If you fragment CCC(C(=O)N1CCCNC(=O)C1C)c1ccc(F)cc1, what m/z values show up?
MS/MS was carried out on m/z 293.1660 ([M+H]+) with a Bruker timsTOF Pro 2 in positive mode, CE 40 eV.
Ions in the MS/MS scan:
86.060,8 [C4H8NO+]
101.108,4 [C5H13N2+]
109.045,100 [C7H6F+]
137.077,39 [C9H10F+]
222.130,9 [C13H17FNO+]
Collision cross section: 164.4
